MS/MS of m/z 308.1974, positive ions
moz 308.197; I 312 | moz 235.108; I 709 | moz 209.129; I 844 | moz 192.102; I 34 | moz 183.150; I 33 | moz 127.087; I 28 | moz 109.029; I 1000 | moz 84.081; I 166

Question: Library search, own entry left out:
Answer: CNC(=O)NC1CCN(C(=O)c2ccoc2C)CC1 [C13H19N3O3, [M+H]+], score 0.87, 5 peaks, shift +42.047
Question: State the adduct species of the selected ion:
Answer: [M+H]+
Question: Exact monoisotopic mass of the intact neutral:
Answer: 307.1896
Question: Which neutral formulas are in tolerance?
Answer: C16H25N3O3 (+1.7 ppm), C14H30NO4P (-3.7 ppm), C11H26ClN7O (+4.5 ppm), C14H22FN7 (-6.3 ppm); 14 CHNOPSFCl formulas within 10 ppm
Question: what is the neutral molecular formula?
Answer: C16H25N3O3
Question: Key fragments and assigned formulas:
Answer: 235.108 C12H15N2O3+, 209.129 C11H17N2O2+, 192.102 C11H14NO2+, 109.029 C6H5O2+, 84.081 C5H10N+
Question: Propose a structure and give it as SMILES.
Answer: Cc1occc1C(=O)NC1CCN(C(=O)NCC(C)C)CC1
Question: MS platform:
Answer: Bruker timsTOF Pro 2
Question: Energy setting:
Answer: 20 eV
Question: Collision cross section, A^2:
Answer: 174.6
